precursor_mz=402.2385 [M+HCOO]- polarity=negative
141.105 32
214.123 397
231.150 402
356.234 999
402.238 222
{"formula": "C21H31N3O2", "rdbe": "8", "smiles": "O=C(CCNC(=O)NC1CCCCC1)NCC1(c2ccccc2)CCC1", "instrument": "Bruker timsTOF Pro 2", "collision_energy": "20 eV", "ccs": "200.9"}
